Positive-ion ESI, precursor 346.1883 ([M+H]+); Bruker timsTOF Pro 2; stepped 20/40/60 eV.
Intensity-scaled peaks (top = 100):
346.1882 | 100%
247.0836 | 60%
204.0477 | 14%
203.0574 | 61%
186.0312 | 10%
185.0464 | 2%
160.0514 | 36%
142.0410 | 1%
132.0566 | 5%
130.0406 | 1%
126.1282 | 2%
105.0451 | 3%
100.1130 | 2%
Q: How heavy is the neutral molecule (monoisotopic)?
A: 345.1801
Q: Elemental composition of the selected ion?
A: C17H24N5O3+
Q: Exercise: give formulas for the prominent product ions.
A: 247.0836 C11H11N4O3+; 203.0574 C9H7N4O2+; 186.0312 C9H4N3O2+; 160.0514 C8H6N3O+; 132.0566 C7H6N3+
Q: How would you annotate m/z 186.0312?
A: C9H4N3O2+
Q: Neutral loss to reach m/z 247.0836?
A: C6H13N
Q: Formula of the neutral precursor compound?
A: C17H23N5O3
Q: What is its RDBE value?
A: 9
Q: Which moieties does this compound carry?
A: amide; phenol; tertiary amine; pyridine; piperidine; pyrimidine
Q: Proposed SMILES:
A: Cc1cc(C(=O)NCCN2CCCCC2C)nc2nc(O)[nH]c(=O)c12
